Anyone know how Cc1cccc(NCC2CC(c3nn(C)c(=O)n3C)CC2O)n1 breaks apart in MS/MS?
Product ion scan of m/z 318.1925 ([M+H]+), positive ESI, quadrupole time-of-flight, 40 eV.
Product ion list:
[
92.0499,15
109.0764,18
114.0661,11
121.0769,80
126.0669,18
135.0924,19
192.1136,100
300.1830,9
]
Collision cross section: 181.7
